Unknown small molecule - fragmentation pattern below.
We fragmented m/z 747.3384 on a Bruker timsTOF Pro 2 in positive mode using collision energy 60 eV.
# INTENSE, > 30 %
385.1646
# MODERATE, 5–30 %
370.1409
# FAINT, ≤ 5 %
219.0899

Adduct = [2M+Na]+
Neutral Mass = 362.1743
Precursor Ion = C42H44N8NaO4+
Fragments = 385.1646 C21H22N4NaO2+
Formula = C21H22N4O2
Rdbe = 13
Groups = amide, methoxy, benzene ring, pyridine, pyrazole
Smiles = COc1ccc(C)nc1NC(=O)c1nn(-c2ccc(C)cc2)c2c1CCC2
